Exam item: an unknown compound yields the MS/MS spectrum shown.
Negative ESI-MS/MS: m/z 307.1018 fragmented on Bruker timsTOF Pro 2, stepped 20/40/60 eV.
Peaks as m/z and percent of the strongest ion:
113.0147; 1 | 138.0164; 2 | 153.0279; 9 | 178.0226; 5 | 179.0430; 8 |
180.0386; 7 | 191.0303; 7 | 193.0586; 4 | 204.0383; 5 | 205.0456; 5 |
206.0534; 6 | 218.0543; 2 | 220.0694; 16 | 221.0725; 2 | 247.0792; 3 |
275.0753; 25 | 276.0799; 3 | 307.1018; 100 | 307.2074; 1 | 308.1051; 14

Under [M-H]-, neutral M equals 307.1018 + 1.0073 = 308.1091 Da.
47 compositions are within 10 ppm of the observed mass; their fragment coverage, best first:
C14H14F2N4O2 +1.9 ppm, 69%
C9H20N6O2S2 +0.5 ppm, 50%
C10H21N4O3PS +6.1 ppm, 38%
C9H17FN6O3S +7.8 ppm, 37%
C17H13FN4O +5.6 ppm, 36%
Going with C14H14F2N4O2 here - most fragments fit it, +1.9 ppm off, RDBE 9.
MS2 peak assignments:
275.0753 C13H9F2N4O-, loss of methanol (CH4O)
220.0694 C11H8F2N3-, loss of C3H5NO2
206.0534 C10H6F2N3-, loss of C4H7NO2
204.0383 C10H4F2N3-, loss of C4H9NO2
180.0386 C8H4F2N3-, loss of C6H9NO2
179.0430 C9H5F2N2-, loss of C5H8N2O2
178.0226 C8H2F2N3-, loss of C6H11NO2
Substructures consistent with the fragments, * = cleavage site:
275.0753 *C(=O)N1CCC(Nc2ncnc3cc(F)c(F)cc23)C1
180.0386 *Nc1ncnc2cc(F)c(F)cc12
178.0226 *Nc1ncnc2cc(F)c(F)cc12
Best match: c1(F)cc2ncnc(NC3CCN(C(=O)OC)C3)c2cc1F [C14H14F2N4O2]
The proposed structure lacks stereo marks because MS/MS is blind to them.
